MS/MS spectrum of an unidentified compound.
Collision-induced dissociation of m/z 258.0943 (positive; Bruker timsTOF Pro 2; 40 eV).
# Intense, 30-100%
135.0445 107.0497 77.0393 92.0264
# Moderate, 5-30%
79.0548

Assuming [M+H]+, subtracting the adduct gives 258.0943 - 1.0073 = 257.0870 Da for the neutral.
Taking C12H13F2NO3 from the 17 candidates at 10 ppm (+2.6 ppm error, RDBE 6).
Assign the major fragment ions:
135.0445 C8H7O2+, loss of C4H7F2NO; methylenedioxybenzyl or methoxybenzoyl
107.0497 C7H7O+, loss of C5H7F2NO2
77.0393 C3H6FO+, loss of C9H8FNO2
Compound: COc1cccc(C(=O)N2CC(OC(F)F)C2)c1; Formula: C12H13F2NO3
